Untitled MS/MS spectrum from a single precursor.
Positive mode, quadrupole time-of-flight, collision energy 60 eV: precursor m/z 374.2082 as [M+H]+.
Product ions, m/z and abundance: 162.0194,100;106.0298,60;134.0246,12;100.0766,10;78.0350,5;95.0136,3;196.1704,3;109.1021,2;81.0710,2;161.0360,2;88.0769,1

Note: [M+H]+ assumed; M = 374.2082 - 1.0073 = 373.2009 Da.
Formula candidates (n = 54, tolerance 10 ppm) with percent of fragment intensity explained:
C20H27N3O4 +2.1 ppm, 100%
C18H29F2N3OS +2.6 ppm, 92%
C12H31N5O6S +3.8 ppm, 56%
C15H28ClN7O2 +4.3 ppm, 93%
C14H28N7O3P +4.8 ppm, 99%
C20H27N3O4 (+2.1 ppm, RDBE 9) gives the best fit to the product ions.
Candidate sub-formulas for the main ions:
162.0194 C8H4NO3+, loss of C12H24N2O
134.0246 C7H4NO2+, loss of C13H24N2O2
106.0298 C6H4NO+, loss of C14H24N2O3
100.0766 C5H10NO+, loss of C15H18N2O3; methylene-morpholinium
What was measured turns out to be O=C(NCC1(CN2CCOCC2)CCCCC1)c1ncoc1-c1ccco1, i.e. C20H27N3O4.
